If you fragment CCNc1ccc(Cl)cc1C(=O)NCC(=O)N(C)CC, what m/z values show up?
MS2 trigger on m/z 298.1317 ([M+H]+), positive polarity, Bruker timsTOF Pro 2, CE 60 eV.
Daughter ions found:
77.0391[3] = C6H5+ | 101.0390[5] = C8H5+ | 102.0468[4] = C8H6+ | 117.0578[2] = C8H7N+ | 118.0657[4] = C8H8N+ |
119.0733[3] = C8H9N+ | 128.0502[20] = C9H6N+ | 129.0574[17] = C9H7N+ | 140.0269[7] = C7H7ClN+ | 164.0267[100] = C9H7ClN+
